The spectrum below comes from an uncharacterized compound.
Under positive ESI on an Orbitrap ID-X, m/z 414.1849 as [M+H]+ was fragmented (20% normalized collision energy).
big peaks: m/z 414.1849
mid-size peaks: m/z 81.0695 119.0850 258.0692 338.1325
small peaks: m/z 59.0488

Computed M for [M+H]+: 414.1849 - 1.0073 = 413.1776
Mass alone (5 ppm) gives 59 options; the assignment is C22H27N3O3S, error +0.8 ppm, RDBE 11.
Assigned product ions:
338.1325 C19H20N3OS+, loss of C3H8O2
258.0692 C13H12N3OS+, loss of C9H16O2
119.0850 C9H11+, loss of C13H17N3O3S
81.0695 C6H9+, loss of C16H19N3O3S
59.0488 C3H7O+, loss of C19H21N3O2S
Here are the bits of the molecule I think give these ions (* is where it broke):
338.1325 *C1CCC(Nc2cc(=O)n(C)c3ccc(-c4cncs4)cc23)CC1
258.0692 *Nc1cc(=O)n(C)c2ccc(-c3cncs3)cc12
81.0695 *C1CCC(*)CC1
59.0488 *CCOC
The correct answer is CD38 inhibitor 1, C22H27N3O3S, SMILES COCCOC1CCC(Nc2cc(=O)n(C)c3ccc(-c4cncs4)cc23)CC1.
